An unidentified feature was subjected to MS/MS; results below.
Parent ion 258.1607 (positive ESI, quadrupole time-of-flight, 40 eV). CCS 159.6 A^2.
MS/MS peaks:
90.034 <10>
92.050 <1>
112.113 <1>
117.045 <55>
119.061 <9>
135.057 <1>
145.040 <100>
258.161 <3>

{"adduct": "[M+H]+", "formula": "C15H19N3O", "smiles": "O=C(c1cccc2[nH]ncc12)N1CCCCCCC1"}
